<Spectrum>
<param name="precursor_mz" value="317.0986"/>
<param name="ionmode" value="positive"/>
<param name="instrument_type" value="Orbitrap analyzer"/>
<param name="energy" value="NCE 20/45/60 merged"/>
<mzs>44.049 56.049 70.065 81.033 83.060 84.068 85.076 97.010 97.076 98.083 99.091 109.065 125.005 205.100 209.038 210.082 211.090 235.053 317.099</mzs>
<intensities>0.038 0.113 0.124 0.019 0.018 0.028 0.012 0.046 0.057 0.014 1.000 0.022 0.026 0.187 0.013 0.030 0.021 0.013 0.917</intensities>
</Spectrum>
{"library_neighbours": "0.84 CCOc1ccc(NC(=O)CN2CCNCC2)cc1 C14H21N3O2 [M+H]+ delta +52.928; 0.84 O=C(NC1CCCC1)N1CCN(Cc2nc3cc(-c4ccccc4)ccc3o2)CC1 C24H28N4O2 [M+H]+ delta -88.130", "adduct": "[M+H]+", "neutral_mass": "316.0915", "formula": "C13H20N2O3S2", "fragments": "205.100 C8H17N2O2S+; 99.091 C5H11N2+; 97.076 C5H9N2+; 70.065 C4H8N+; 56.049 C3H6N+", "smiles": "CCCS(=O)(=O)N1CCN(CC(=O)c2cccs2)CC1"}
